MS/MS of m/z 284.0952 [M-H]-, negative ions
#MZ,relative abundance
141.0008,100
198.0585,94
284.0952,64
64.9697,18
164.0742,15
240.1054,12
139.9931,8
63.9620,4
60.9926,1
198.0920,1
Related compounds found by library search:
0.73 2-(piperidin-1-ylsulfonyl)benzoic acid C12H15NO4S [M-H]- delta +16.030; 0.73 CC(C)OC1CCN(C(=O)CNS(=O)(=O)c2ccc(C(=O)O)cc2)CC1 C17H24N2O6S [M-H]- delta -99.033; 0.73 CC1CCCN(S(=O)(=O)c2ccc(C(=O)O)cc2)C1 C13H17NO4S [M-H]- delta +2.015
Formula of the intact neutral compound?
C13H19NO4S
Precursor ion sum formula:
C13H18NO4S-
What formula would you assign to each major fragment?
240.1054 C12H18NO2S-; 198.0585 C9H12NO2S-; 164.0742 C6H14NO2S-; 141.0008 C6H5O2S-; 139.9931 C6H4O2S-; 64.9697 HO2S-; 63.9620 O2S-
Which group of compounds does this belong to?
Benzene and substituted derivatives / Benzenesulfonamides
Top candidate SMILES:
CCCN(CCC)S(=O)(=O)c1ccc(C(=O)O)cc1
Name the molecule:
probenecid
MS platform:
Orbitrap ID-X
Energy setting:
20% (normalized)
